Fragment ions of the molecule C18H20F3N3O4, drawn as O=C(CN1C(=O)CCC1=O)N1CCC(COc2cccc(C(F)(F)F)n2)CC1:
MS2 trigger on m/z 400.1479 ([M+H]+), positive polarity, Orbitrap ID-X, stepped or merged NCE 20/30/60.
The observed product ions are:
mz	RA
81.069	5
84.044	13
98.096	100
112.039	17
140.034	5
174.016	5
237.123	36
257.089	4
400.148	11
